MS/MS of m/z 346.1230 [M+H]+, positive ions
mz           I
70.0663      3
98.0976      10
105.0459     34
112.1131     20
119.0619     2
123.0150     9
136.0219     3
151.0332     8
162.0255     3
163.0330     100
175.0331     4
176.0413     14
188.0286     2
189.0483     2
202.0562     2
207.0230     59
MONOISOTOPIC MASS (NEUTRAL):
345.1147
From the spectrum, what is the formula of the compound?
C17H19N3O3S
Label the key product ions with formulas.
176.0413 C9H8N2S+; 163.0330 C8H7N2S+; 112.1131 C7H14N+
What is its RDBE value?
10
Resolved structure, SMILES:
CC1CCN(C(=O)COC(=O)c2cnc(-c3ccncc3)s2)CC1
Name:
2-(4-methylpiperidin-1-yl)-2-oxoethyl 2-(pyridin-4-yl)-1,3-thiazole-5-carboxylate
MS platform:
Bruker timsTOF Pro 2
Collision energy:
60 eV
Collision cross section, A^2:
195.2
